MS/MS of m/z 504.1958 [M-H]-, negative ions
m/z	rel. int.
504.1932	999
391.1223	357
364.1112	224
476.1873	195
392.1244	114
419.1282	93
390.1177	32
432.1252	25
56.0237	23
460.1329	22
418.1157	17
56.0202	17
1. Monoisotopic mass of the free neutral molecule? 505.2026
2. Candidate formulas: C29H24FN7O (+0.9 ppm), C22H37Cl2N5O2S (-2.8 ppm), C18H32ClF4N7OS (+3.4 ppm), C22H34Cl2F5N3 (-3.8 ppm), C25H38ClF2NOS2 (-4.1 ppm); 147 CHNOPSFCl formulas within 5 ppm
3. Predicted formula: C29H24FN7O
4. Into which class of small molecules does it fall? Phenylpyridines
5. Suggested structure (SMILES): CC(C)CC(=O)Nc1cncc(-c2ccc3[nH]nc(-c4nc5c(-c6cccc(F)c6)cncc5[nH]4)c3c2)c1
6. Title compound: Adavivint
7. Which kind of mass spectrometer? Orbitrap ID-X
8. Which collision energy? merged NCE 20/60
